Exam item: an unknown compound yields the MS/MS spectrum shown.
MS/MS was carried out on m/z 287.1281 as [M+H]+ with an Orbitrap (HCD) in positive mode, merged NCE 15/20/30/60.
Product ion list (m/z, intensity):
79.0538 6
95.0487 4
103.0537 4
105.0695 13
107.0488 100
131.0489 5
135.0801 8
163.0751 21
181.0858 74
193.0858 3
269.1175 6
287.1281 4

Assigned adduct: [M+H]+. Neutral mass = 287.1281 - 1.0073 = 286.1208 Da.
A 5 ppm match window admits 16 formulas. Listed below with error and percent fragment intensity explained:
C17H18O4 +1.1 ppm, 100%
C10H18N6O2S -1.3 ppm, 100%
C14H19FO5 -2.9 ppm, 98%
C11H19N4O3P +4.7 ppm, 98%
Candidate C17H18O4 preferred (+1.1 ppm, RDBE 9); candidates such as C10H18N6O2S achieve the same coverage only with more heteroatom kinds.
Interpreting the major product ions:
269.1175 C17H17O3+, loss of water (H2O)
181.0858 C10H13O3+, loss of C7H6O
163.0751 C10H11O2+, loss of C7H8O2
135.0801 C9H11O+, loss of C8H8O3
107.0488 C7H7O+, loss of C10H12O3; hydroxybenzyl
105.0695 C8H9+, loss of C9H10O4
79.0538 C6H7+, loss of C11H12O4
Substructure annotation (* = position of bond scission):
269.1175 *c1ccc(CCC(=O)c2c(OC)cccc2OC)cc1
181.0858 *CC(=O)c1c(OC)cccc1OC
135.0801 *C(=O)CCc1ccc(*)cc1
107.0488 *Cc1ccc(O)cc1
Thus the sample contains 1-(2,6-dimethoxyphenyl)-3-(4-hydroxyphenyl)propan-1-one (C17H18O4), drawn as c1(C(=O)CCc2ccc(O)cc2)c(OC)cccc1OC.
What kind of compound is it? Phenylpropanoids and polyketides / Linear 1,3-diarylpropanoids
